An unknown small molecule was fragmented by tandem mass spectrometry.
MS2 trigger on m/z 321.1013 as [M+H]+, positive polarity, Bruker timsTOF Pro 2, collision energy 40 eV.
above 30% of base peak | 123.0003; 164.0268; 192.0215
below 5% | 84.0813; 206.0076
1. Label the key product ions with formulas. 192.0215 C10H7ClNO+, 164.0268 C9H7ClN+
2. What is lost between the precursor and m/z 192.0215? C6H11NO2
3. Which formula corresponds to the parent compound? C16H17ClN2O3
4. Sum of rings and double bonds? 9
5. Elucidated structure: Cn1c(C(=O)N2CCC(C)(C(=O)O)C2)c(Cl)c2ccccc21
6. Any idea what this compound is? 1-(3-chloro-1-methyl-1H-indole-2-carbonyl)-3-methylpyrrolidine-3-carboxylic acid
